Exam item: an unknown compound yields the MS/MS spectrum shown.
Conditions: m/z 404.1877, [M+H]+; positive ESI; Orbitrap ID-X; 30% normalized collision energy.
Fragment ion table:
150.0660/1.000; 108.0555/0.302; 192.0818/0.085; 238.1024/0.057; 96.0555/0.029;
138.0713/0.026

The [M+H]+ assignment implies a neutral mass of 404.1877 - 1.0073 = 403.1804 Da.
Even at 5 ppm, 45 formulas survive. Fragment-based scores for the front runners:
C15H26FN7O3S +0.6 ppm, 100%
C16H30N5O3PS -0.7 ppm, 100%
C23H22FN5O -1.0 ppm, 100%
C15H24ClF2N9 -1.7 ppm, 100%
C20H23F2N5O2 -3.9 ppm, 100%
Fragment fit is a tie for C23H22FN5O and C15H24ClF2N9. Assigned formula C23H22FN5O (-1.0 ppm, RDBE 15).
Which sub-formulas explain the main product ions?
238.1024 C16H13FN+, loss of C7H10N4O
192.0818 C11H11FNO+, loss of C12H12N4
150.0660 C7H8N3O+, loss of C16H15FN2
108.0555 C5H6N3+, loss of C18H17FN2O
Bond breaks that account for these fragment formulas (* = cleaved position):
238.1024 *CC(c1ccc(F)cc1)c1c[nH]c2ccccc12
192.0818 *CCC(=O)NCC(*)c1ccc(F)cc1
150.0660 *C(=O)CCNc1ncccn1
108.0555 *CNc1ncccn1
Everything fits N-(2-(4-fluorophenyl)-2-(1H-indol-3-yl)ethyl)-3-(2-pyrimidinylamino)propanamide, C23H22FN5O, SMILES O=C(CCNc1ncccn1)NCC(c1ccc(F)cc1)c1c[nH]c2ccccc12.
